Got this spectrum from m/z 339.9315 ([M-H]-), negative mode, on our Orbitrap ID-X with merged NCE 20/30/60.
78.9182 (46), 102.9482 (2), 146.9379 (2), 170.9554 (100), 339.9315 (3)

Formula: C12H9BrClN3S
Diagnostic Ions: 78.9182 = bromide
Groups: aniline nitrogen; benzene ring; pyridine; aryl chloride; aryl bromide
Smiles: S=C(Nc1ccc(Cl)cc1)Nc1ccc(Br)cn1
